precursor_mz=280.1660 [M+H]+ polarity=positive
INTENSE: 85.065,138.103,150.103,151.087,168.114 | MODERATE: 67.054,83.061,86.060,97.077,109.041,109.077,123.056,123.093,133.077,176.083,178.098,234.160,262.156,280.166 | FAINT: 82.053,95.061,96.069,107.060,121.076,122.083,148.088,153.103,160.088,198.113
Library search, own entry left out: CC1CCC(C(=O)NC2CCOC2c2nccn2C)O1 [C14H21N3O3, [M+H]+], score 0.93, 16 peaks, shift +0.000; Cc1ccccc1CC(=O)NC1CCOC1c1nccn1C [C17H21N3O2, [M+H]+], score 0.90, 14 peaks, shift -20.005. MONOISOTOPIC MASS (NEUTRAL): 279.1583. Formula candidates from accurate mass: C14H21N3O3 (+1.5 ppm), C11H22FN3O4 (-2.5 ppm), C9H22ClN7O (+4.6 ppm); 10 CHNOPSFCl formulas within 10 ppm. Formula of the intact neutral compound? C14H21N3O3. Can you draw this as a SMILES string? Cn1ccnc1C1OCCC1NC(=O)C1CCCCO1. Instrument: Bruker timsTOF Pro 2. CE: 40 eV. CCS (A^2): 166.4.
